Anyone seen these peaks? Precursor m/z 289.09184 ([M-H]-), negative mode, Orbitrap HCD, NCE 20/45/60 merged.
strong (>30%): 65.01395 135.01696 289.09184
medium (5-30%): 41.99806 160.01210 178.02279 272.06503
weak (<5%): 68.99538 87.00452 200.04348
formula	C11H13F3N4O2
smiles	NC(=O)C1CCCN(C(=O)c2cc(C(F)(F)F)[nH]n2)C1
